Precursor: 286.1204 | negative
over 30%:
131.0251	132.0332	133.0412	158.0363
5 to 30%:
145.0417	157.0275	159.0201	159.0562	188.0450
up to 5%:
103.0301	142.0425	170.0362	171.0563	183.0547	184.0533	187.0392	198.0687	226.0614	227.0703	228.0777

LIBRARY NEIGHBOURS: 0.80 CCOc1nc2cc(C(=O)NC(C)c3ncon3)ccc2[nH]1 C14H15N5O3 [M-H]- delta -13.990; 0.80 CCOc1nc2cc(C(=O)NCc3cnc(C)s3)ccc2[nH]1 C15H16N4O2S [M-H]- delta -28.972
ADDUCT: [M-H]-
FORMULA: C15H17N3O3
PRECURSOR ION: C15H16N3O3-
SMILES: CCOc1nc2cc(C(=O)N3CCC34COC4)ccc2[nH]1
INSTRUMENT: Bruker timsTOF Pro 2
COLLISION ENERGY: 60 eV
CCS: 175.1
